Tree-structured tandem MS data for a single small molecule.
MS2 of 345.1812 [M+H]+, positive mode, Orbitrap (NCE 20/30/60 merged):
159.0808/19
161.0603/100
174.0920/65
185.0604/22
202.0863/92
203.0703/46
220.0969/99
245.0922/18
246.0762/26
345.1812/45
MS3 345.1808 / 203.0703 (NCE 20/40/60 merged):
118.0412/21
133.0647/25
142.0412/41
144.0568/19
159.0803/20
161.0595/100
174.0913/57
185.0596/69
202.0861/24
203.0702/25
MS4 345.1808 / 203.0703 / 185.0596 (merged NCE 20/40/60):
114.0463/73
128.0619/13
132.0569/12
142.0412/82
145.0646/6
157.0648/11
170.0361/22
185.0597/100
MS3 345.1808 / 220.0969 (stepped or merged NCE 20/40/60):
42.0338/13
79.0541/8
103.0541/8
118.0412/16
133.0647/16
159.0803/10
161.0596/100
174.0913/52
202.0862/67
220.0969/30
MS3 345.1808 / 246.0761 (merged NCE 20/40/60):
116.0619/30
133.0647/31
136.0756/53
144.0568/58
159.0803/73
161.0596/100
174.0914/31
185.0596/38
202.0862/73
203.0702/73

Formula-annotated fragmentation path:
C19H25N2O4+, minus C7H14N2O gives C12H11O3+, minus H2O gives C12H9O2+
C19H25N2O4+, minus C7H11NO gives C12H14NO3+
C19H25N2O4+, minus C6H13N gives C13H12NO4+
- Molecular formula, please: C19H24N2O4
- Identify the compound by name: 2-methylcyclopentyl 4-(4-methoxyphenyl)-6-methyl-2-oxo-1,2,3,4-tetrahydropyrimidine-5-carboxylate
- What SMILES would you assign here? COc1ccc(C2NC(=O)NC(C)=C2C(=O)OC2CCCC2C)cc1
